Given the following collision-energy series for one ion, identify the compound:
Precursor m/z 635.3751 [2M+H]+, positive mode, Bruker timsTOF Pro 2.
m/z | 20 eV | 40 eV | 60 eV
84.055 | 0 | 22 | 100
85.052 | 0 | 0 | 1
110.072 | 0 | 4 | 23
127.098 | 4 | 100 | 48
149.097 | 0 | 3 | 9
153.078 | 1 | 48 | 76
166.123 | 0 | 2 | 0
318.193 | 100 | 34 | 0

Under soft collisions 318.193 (C16H24N5O2+) leads; under hard collisions 84.055 (C3H6N3+) leads.
1. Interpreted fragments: 318.193 C16H24N5O2+; 153.078 C6H9N4O+; 127.098 C5H11N4+; 110.072 C5H8N3+; 84.055 C3H6N3+
2. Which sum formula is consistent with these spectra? C16H23N5O2
3. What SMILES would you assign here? CCCOc1cccc(CNC(=O)NC(C)c2nncn2C)c1
